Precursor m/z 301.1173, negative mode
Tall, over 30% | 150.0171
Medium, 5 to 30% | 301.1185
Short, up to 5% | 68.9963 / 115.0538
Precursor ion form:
[M-H]-
Chemical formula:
C14H17F3N2O2
Any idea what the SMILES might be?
Cc1noc(C(F)(F)F)c1C(=O)NCC1(C2CC2)CCC1
Instrument:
Bruker timsTOF Pro 2
CE:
20 eV
Collision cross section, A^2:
173.4
